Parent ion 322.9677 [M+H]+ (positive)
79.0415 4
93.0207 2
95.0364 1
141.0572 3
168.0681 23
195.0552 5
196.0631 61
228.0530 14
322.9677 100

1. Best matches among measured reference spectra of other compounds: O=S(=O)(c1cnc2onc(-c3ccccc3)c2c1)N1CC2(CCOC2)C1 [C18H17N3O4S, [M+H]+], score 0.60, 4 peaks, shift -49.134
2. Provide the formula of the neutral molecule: C12H7IN2O
3. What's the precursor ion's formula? C12H8IN2O+
4. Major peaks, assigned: 196.0631 C12H8N2O+; 195.0552 C12H7N2O+; 168.0681 C11H8N2+
5. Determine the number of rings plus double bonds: 10
6. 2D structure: Ic1ccc(-c2nc3ncccc3o2)cc1
7. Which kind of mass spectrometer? Orbitrap ID-X
8. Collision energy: merged NCE 20/60
